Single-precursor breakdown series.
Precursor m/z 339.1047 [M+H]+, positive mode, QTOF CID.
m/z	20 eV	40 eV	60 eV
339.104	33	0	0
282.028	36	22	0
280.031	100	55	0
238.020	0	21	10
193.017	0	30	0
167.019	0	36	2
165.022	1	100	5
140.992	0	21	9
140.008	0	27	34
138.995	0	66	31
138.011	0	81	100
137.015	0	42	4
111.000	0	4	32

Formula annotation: C15H19ClN4OS. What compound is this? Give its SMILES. CCCNC(=O)CSc1nnc(-c2cccc(Cl)c2)n1CC.
